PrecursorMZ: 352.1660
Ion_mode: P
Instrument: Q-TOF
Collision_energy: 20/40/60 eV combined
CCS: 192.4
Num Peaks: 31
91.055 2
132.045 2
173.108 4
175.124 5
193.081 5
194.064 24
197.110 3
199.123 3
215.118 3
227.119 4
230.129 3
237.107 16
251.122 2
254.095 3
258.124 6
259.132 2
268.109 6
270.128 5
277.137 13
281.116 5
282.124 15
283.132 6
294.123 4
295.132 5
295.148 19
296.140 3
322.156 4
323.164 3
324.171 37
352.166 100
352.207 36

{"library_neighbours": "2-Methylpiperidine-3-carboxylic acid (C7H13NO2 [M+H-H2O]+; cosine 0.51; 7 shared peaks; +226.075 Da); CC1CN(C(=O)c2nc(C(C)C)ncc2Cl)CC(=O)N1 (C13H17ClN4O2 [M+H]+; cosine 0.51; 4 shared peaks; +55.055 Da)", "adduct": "[M+H-NH3]+", "formula": "C20H24N4O3", "precursor_ion": "C20H22N3O3+", "fragments": "324.171 C19H22N3O2+; 322.156 C19H20N3O2+; 294.123 C17H16N3O2+; 282.124 C16H16N3O2+; 268.109 C15H14N3O2+; 258.124 C14H16N3O2+; 227.119 C14H15N2O+; 175.124 C11H15N2+", "smiles": "NC(=O)c1ccc(NC(=O)c2coc(CC3CC3)n2)cc1N1CCCCC1", "name": "N-[4-carbamoyl-3-(piperidin-1-yl)phenyl]-2-(cyclopropylmethyl)-1,3-oxazole-4-carboxamide"}
